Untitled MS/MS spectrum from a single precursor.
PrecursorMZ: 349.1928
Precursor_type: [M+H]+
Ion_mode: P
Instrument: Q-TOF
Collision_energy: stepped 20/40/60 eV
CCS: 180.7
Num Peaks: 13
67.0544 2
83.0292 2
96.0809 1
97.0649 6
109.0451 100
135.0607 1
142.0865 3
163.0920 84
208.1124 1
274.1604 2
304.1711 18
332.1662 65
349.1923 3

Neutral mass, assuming [M+H]+: 349.1928 - 1.0073 = 348.1855 Da.
Against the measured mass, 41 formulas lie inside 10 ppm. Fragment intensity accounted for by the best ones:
C12H25FN8OS -0.2 ppm, 92%
C19H25FN2O3 +1.7 ppm, 99%
C17H27F3N2S +2.4 ppm, 89%
C13H26FN6O2P +4.7 ppm, 71%
C12H22F2N8O2 +6.2 ppm, 71%
Most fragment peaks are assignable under C19H25FN2O3, so it is kept (+1.7 ppm, RDBE 8).
Assign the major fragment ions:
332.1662 C19H23FNO3+, loss of ammonia (H3N)
304.1711 C18H23FNO2+, loss of formamide (or NH3 + CO) (CH3NO)
163.0920 C11H12F+, loss of C8H14N2O3
142.0865 C7H12NO2+, loss of C12H14FNO
109.0451 C7H6F+, loss of C12H20N2O3; fluorobenzyl
97.0649 C6H9O+, loss of C13H17FN2O2
This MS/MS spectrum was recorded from NC(=O)C1(CNC(=O)C2(c3ccc(F)cc3)CCCC2)CCOCC1, which has the formula C19H25FN2O3.
